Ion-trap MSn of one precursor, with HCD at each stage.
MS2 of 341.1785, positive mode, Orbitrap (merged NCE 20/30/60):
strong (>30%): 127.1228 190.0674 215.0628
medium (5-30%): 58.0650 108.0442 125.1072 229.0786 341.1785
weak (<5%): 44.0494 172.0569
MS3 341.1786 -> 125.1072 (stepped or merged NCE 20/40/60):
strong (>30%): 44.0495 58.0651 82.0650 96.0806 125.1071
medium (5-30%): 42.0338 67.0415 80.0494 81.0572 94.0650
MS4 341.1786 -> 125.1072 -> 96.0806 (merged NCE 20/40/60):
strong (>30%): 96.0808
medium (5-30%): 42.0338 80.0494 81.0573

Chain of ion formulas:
C16H23F2N4O2+ -(C9H10F2N2O2)-> C7H13N2+ -(CH3N)-> C6H10N+
adduct	[M+H]+
formula	C16H22F2N4O2
smiles	CN1CC2CN(C(=O)NCc3cc(OCC(F)F)ccn3)CC2C1
